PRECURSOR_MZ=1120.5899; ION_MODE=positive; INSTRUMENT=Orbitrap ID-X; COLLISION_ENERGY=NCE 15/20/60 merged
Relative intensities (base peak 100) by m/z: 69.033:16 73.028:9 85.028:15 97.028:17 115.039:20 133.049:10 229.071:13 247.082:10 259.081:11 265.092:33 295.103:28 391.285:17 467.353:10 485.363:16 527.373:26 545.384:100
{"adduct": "[M+NH4]+", "neutral_mass": "1102.5560", "fragments": "545.384 C33H53O6+; 295.103 C11H19O9+; 265.092 C10H17O8+", "formula": "C54H86O23", "groups": "ester; alcohol; glycoside; steroid-type tetracycle", "smiles": "C=C(C)C(C)C1OC23CC4(CO2)C(CCC2C5(C)CCC(OC6OCC(O)C(OC7OC(CO)C(O)C(OC8OCC(O)C(O)C8O)C7O)C6OC6OC(CO)C(O)C6O)C(C)(C)C5CCC24C)C3C(C)(O)C1OC(C)=O"}
